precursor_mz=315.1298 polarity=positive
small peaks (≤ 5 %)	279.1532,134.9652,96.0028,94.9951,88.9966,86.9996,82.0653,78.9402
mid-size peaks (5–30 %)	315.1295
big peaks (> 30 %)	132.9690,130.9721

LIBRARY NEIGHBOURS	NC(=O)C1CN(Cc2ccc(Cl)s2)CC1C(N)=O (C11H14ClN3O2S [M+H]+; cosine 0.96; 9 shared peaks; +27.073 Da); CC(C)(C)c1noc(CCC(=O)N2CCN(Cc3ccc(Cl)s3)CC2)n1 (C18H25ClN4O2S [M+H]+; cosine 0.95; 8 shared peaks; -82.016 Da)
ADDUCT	[M+H]+
FORMULA	C15H23ClN2OS
PRECURSOR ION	C15H24ClN2OS+
RDBE	5
GROUPS	amide; tertiary amine; piperidine; thiophene; aryl chloride
SMILES	CCCCC(=O)NC1CCN(Cc2ccc(Cl)s2)CC1
INSTRUMENT	Bruker timsTOF Pro 2
COLLISION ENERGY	20/40/60 eV combined
CCS	174.5
